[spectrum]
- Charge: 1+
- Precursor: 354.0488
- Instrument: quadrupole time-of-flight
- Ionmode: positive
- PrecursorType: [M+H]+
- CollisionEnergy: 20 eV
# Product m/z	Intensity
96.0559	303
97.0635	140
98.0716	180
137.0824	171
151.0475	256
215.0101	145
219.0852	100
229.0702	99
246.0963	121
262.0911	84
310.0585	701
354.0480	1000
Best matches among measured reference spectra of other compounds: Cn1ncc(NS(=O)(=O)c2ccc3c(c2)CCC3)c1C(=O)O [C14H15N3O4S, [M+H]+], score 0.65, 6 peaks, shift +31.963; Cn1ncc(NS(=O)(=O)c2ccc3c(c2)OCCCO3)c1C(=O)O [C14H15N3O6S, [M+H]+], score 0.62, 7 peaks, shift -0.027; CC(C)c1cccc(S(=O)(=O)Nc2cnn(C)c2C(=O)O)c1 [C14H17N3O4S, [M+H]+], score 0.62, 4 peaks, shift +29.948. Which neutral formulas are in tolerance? C18H6F3N3O2 (+0.9 ppm), C10H10F3N5O4S (+2.7 ppm), C8H14ClF2N3O8 (-6.3 ppm), C9H18ClFNO8P (-7.7 ppm), C14H2F3N9 (+8.5 ppm); 127 CHNOPSFCl formulas within 10 ppm. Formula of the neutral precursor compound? C10H10F3N5O4S. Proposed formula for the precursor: C10H11F3N5O4S+. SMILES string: Cn1ncc(NS(=O)(=O)c2cnn(CC(F)(F)F)c2)c1C(=O)O.
